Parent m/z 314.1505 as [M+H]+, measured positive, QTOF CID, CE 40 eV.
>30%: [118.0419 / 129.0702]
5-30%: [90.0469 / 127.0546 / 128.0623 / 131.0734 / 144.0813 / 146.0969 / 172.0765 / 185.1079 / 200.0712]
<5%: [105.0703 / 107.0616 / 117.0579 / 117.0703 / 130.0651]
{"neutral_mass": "313.1426", "precursor_ion": "C17H20N3O3+", "formula": "C17H19N3O3", "groups": "carboxylic acid, amide, benzene ring, pyrazole", "smiles": "Cc1cc(C)n(Cc2ccc(C(=O)NC3(C(=O)O)CC3)cc2)n1"}
